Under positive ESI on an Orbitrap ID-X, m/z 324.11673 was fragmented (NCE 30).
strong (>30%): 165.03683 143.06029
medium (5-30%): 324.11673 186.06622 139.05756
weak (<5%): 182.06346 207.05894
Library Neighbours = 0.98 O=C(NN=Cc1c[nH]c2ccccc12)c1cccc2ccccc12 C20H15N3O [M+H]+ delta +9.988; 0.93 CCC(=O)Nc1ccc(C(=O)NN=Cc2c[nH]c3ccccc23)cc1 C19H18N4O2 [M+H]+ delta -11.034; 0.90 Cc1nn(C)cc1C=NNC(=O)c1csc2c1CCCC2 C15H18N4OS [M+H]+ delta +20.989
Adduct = [M+H]+
Neutral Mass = 323.1092
Formula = C18H17N3OS
Smiles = O=C(NN=Cc1c[nH]c2ccccc12)c1csc2c1CCCC2
